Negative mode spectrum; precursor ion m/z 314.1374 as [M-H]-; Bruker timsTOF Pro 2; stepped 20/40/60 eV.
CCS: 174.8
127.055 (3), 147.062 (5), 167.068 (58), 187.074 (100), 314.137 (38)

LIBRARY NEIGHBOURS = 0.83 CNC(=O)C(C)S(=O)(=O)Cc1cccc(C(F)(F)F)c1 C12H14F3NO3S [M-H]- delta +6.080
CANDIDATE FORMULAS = C16H20F3NO2 (+0.2 ppm), C13H27ClFNO2S (+3.7 ppm), C10H25N3O6S (-5.5 ppm), C18H21NO4 (-7.6 ppm); 35 CHNOPSFCl formulas within 10 ppm
FORMULA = C16H20F3NO2
SMILES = CC(C)(CNC(=O)C1CCOC1)c1ccc(C(F)(F)F)cc1
